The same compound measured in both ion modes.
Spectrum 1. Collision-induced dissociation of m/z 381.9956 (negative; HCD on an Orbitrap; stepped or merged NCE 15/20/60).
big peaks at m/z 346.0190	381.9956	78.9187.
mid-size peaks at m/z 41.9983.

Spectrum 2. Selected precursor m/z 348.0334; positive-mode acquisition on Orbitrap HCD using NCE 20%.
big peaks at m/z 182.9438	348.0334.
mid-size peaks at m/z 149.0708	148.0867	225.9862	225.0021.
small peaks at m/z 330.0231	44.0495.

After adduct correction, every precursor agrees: 347.0262 from 381.9956 as [M+Cl]-; 347.0261 from 348.0334 as [M+H]+.
formula: C15H14BrN3O2
fragments: from the [M+Cl]- precursor, 346.0190 C15H13BrN3O2-; 78.9187 Br-; 41.9983 CNO-
smiles: c1ccc(Br)c(C(=O)NCCNC(=O)c2ccncc2)c1
name: N-{2-[(2-bromobenzoyl)amino]ethyl}isonicotinamide
